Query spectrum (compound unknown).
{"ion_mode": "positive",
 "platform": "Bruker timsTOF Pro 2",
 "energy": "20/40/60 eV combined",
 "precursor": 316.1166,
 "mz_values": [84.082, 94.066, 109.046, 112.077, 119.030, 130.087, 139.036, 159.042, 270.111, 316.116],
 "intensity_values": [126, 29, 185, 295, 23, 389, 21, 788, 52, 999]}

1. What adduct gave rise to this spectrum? [M+H]+
2. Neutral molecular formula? C15H16F3NO3
3. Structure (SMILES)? O=C(O)C1CCN(C(=O)Cc2ccc(C(F)(F)F)cc2)CC1
